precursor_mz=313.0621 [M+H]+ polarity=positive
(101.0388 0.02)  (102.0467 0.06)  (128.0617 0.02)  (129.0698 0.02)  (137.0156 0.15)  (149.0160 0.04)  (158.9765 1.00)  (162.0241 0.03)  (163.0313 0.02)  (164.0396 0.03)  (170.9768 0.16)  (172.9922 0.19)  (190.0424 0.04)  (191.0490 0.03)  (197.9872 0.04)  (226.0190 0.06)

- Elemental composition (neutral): C13H14Cl2N4O
- Calc. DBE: 8
- Assigned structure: c1cc(Cl)c(CCn2cc(CNC(C)=O)nn2)cc1Cl
- Name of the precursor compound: N-({1-[2-(2,5-dichlorophenyl)ethyl]-1H-1,2,3-triazol-4-yl}methyl)acetamide
- MS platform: Bruker timsTOF Pro 2
- Energy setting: 40 eV
- CCS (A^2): 164.9
